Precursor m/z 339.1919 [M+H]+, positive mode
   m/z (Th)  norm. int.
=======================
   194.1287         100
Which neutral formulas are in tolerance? C18H30N2S2 (-1.2 ppm), C18H22N6O (-2.6 ppm), C15H31O6P (-3.6 ppm); 19 CHNOPSFCl formulas within 5 ppm
Which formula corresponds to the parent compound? C18H22N6O
Assigned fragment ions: 194.1287 C10H16N3O+
Translate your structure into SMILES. c1ccccc1-c1cn(CCNC(=O)c2cc(C(C)C)nn2C)nn1
Which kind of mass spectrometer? Orbitrap ID-X
CE: NCE 20%
